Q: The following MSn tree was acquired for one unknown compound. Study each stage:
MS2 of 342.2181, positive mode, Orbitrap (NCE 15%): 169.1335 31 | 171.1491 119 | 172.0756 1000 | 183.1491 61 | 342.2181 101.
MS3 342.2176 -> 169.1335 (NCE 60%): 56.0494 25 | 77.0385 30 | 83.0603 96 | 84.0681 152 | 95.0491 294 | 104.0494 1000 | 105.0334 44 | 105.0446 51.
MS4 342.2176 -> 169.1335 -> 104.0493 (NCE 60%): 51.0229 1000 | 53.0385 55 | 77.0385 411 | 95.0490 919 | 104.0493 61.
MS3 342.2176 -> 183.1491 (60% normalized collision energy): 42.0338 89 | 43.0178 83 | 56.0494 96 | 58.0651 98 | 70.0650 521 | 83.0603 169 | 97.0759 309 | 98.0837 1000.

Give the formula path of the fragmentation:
C20H28N3O2+ -(C11H11NO)-> C9H17N2O+
C20H28N3O2+ -(C10H9NO)-> C10H19N2O+
In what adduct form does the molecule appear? [M+H]+. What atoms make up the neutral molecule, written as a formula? C20H27N3O2. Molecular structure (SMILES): Cc1nc(-c2ccccc2)oc1CN1CCN(CC2CCCO2)CC1.
